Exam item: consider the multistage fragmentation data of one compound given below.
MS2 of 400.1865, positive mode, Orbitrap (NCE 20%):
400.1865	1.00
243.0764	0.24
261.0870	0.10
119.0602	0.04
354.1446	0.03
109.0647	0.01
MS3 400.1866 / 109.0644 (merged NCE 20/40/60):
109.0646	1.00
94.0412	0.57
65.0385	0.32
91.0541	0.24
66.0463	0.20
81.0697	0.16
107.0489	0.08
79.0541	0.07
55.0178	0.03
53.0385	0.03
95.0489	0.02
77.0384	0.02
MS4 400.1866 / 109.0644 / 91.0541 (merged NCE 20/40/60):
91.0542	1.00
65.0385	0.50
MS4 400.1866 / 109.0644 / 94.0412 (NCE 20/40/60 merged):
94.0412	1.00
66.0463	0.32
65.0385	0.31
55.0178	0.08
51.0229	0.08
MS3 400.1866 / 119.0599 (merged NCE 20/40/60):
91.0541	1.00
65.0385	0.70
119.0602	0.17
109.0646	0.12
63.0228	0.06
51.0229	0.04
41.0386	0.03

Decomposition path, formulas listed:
C21H26N3O5+, minus C14H17N3O4 gives C7H9O+, minus H2O gives C7H7+
C21H26N3O5+, minus C14H17N3O4 gives C7H9O+, minus CH3 gives C6H6O+
adduct: [M+H]+
formula: C21H25N3O5
smiles: C1CC(C(=O)OCC)CCN1C(=O)c1nn(-c2ccc(C)cc2)c(=O)cc1OC
